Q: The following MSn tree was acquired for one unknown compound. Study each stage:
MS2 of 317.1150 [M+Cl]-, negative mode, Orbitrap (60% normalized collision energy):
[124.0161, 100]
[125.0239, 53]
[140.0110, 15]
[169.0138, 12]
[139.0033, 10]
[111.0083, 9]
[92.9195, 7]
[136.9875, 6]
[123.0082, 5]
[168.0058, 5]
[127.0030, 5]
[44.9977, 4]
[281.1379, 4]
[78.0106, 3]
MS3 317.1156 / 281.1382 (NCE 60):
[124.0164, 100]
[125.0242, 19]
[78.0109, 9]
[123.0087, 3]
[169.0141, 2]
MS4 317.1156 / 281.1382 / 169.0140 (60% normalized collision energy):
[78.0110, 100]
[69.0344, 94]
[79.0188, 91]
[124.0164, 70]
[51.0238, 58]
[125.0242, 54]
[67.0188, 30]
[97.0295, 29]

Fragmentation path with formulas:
C15H22ClO5-, minus ClH gives C15H21O5-, minus C8H16 gives C7H5O5-
1. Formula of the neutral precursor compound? C15H22O5
2. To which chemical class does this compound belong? Benzene and substituted derivatives / Benzoic acids and derivatives
3. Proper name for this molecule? Octyl gallate
4. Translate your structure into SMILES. Oc1cc(C(=O)OCCCCCCCC)cc(O)c1O
